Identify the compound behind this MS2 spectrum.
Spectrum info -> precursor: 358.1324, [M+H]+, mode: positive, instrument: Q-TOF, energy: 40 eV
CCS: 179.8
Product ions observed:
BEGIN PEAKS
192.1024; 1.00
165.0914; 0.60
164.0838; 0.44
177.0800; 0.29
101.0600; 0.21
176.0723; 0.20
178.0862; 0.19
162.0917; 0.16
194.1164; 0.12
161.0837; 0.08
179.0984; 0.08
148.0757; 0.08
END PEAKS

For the [M+H]+ case the neutral comes to 358.1324 - 1.0073 = 357.1251 Da.
Of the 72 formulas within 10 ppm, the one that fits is C16H23NO6S (+1.4 ppm, RDBE 6).
Fragment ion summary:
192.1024 C11H14NO2+, loss of C5H10O4S
177.0800 C10H11NO2+, loss of C6H13O4S
165.0914 C10H13O2+, loss of C6H11NO4S
164.0838 C10H12O2+, loss of C6H12NO4S
101.0600 C5H9O2+, loss of C11H15NO4S
Interpreted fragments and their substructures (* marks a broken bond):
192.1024 *N1CCc2cc(OC)c(OC)cc2C1
101.0600 *CCCOC(C)=O
The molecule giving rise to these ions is COc1cc2c(cc1OC)CN(S(=O)(=O)CCCOC(C)=O)CC2 (C16H23NO6S).
